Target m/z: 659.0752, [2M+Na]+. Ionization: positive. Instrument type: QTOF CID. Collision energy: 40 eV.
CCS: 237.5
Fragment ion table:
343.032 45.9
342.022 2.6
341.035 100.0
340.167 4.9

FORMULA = C12H15ClN2O4S
